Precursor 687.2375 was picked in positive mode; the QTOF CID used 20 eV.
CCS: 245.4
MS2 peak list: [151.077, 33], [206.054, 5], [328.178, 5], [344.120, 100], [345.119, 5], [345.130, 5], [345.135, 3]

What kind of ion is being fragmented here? [2M+H]+
Molecular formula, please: C15H16F3N3O3
Write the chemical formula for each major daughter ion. 206.054 C7H7F3N3O+
Proposed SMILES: COc1ccc(CNC(=O)c2cnn(CC(F)(F)F)c2)cc1OC
